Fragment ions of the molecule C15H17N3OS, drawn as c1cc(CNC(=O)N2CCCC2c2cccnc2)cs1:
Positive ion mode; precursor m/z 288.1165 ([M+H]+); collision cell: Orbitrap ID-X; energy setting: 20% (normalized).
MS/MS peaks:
97.011 87 C5H5S+
132.081 24 C9H10N+
149.107 280 C9H13N2+
175.087 352 C10H11N2O+
288.117 999 C15H18N3OS+
